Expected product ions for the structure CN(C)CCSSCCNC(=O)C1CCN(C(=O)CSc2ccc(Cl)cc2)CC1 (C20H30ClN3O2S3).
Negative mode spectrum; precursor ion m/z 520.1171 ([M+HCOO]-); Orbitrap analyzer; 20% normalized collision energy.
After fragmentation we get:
+++ [above 30% of base peak]	142.972 [C6H4ClS-]; 371.064 [C16H20ClN2O2S2-]
++ [5-30%]	44.998; 369.050 [C16H18ClN2O2S2-]
+ [below 5%]	94.980; 136.025 [C4H10NS2-]; 210.077; 312.097
